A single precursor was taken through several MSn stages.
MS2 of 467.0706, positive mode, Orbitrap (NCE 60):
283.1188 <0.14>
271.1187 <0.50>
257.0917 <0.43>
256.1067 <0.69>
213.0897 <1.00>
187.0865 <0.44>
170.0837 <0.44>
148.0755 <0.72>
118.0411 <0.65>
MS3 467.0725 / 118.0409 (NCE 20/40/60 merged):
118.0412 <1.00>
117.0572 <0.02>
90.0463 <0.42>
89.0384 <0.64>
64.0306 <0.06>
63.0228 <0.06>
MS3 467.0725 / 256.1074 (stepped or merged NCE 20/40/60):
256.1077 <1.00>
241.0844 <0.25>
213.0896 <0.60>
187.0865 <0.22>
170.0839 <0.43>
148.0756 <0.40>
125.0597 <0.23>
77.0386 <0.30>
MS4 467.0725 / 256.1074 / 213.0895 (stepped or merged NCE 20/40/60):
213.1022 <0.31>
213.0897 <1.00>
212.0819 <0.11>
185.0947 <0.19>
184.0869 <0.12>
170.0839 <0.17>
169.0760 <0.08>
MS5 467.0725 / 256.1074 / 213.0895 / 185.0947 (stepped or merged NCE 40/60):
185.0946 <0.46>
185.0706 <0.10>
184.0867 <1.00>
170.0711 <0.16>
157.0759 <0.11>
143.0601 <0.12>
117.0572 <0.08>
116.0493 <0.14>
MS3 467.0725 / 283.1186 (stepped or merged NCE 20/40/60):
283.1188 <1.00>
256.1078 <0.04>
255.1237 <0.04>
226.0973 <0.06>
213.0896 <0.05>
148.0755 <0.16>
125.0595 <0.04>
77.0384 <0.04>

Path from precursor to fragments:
C22H20BrN4O3+, minus C7H5BrO gives C15H15N4O2+
{"adduct": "[M+H]+", "formula": "C22H19BrN4O3", "smiles": "COc1cccc(-n2nc3c(=O)n(CC(=O)c4ccc(Br)cc4)nc(C)c3c2C)c1"}
